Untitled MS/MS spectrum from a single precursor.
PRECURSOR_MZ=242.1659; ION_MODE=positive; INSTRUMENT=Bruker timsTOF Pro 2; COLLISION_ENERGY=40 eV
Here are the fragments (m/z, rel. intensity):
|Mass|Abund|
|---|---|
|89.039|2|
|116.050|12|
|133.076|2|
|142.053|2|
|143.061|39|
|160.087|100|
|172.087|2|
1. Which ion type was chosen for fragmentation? [M+H]+
2. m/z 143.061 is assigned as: C9H7N2+
3. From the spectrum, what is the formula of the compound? C15H19N3
4. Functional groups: benzene ring; pyrimidine
5. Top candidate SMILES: Cc1cccc2c(NC(C)(C)C3CC3)ncnc12
